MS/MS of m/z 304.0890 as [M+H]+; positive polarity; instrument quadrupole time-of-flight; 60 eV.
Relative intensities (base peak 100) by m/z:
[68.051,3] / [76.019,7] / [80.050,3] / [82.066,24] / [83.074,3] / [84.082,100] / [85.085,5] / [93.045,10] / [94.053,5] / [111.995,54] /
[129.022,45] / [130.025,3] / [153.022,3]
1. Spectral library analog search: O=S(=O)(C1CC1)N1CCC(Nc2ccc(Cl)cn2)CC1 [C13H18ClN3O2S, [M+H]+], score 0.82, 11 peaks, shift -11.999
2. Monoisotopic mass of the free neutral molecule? 303.0808
3. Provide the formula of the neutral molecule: C12H18ClN3O2S
4. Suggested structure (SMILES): c1nc(NC2CCN(S(=O)(=O)CC)CC2)ccc1Cl
